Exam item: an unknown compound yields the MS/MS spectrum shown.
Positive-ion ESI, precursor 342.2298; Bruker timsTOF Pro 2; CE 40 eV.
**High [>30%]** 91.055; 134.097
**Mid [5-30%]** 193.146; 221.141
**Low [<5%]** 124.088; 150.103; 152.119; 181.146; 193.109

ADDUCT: [M+H]+
FORMULA: C19H27N5O
SMILES: CCn1cnnc1C1CCCN(C(=O)CN(C)Cc2ccccc2)C1
